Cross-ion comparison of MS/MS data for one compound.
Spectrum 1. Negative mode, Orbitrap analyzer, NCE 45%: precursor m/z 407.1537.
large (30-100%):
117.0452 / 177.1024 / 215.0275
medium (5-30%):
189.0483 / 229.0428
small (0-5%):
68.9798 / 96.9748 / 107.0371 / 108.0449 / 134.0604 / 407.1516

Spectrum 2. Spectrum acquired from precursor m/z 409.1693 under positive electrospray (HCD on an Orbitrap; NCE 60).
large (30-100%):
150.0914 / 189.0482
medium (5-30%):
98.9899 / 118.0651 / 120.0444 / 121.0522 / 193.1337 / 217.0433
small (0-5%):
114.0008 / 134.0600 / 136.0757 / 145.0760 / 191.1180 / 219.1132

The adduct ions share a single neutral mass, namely 408.1610 from 407.1537 as [M-H]-; 408.1620 from 409.1693 as [M+H]+.
1. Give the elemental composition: C22H24N4O2S
2. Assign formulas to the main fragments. from the [M-H]- precursor, 229.0428 C12H9N2OS-, 215.0275 C11H7N2OS-, 189.0483 C10H9N2S-, 177.1024 C10H13N2O-, 108.0449 C6H6NO-
3. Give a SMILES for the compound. COc1ccccc1N1CCN(C(=O)Cc2csc(Nc3ccccc3)n2)CC1
